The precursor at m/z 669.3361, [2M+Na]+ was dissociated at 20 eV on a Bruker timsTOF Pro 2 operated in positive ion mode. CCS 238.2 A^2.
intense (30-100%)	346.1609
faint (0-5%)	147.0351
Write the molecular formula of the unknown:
C18H21N5O
